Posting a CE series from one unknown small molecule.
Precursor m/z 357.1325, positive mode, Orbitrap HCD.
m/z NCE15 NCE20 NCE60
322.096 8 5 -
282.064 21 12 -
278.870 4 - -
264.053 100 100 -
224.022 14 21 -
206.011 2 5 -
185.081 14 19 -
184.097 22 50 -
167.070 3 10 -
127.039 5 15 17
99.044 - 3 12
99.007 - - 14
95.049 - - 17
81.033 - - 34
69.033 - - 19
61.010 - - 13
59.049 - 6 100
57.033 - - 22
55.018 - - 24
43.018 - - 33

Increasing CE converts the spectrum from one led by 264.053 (C9H14NO6S+) to one led by 59.049 (C3H7O+).
Ionization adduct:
[M+NH4]+
Peak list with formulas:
282.064 C9H16NO7S+; 264.053 C9H14NO6S+; 224.022 C6H10NO6S+; 185.081 C9H13O4+; 127.039 C6H7O3+; 99.044 C5H7O2+; 95.049 C6H7O+; 81.033 C5H5O+
Formula:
C12H21NO8S
Molecule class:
Organoheterocyclic compounds / Dioxolopyrans
Resolved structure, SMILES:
CC1(C)OC2COC3(COS(N)(=O)=O)OC(C)(C)OC3C2O1
Which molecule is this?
topiramate
